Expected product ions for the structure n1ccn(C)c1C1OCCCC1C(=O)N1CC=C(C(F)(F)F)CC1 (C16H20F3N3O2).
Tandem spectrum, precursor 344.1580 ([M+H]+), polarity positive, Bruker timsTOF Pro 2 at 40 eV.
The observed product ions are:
DOMINANT [over 30%]: 193.0980
INTERMEDIATE [5 to 30%]: 109.0400; 111.0444; 121.0764; 147.0924; 149.1076; 165.0667; 175.0873; 178.0479
MINOR [up to 5%]: 95.0605; 115.0359; 135.0418; 137.0715; 149.0712; 163.0872; 165.1031
Collision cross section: 173.9
